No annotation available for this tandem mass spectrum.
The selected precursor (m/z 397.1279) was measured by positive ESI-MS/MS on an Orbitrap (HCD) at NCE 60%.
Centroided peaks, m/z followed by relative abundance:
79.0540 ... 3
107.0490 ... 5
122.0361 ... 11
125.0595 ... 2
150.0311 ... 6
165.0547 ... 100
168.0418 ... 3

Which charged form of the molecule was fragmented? [M+H]+
Suggest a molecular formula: C22H20O7
NP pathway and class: Polyketides > Chromanes
Please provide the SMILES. CC=CC1=CC2=CC(=O)C(C)(OC(=O)c3c(C)cc(O)cc3OC)C(=O)C2=CO1
Which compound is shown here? [7-methyl-6,8-dioxo-3-[(E)-prop-1-enyl]isochromen-7-yl] 4-hydroxy-2-methoxy-6-methylbenzoate
